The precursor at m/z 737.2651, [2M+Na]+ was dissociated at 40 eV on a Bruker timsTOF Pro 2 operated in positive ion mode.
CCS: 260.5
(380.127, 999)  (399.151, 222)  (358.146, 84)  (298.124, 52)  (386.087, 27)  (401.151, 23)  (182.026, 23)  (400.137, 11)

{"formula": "C20H20FNO4", "fragments": "380.127 C20H20FNNaO4+, 298.124 C18H17FNO2+", "groups": "ester, amide, methoxy, benzene ring, aryl fluoride", "smiles": "COC(=O)C1c2ccccc2CCN1C(=O)C(C)Oc1cccc(F)c1"}
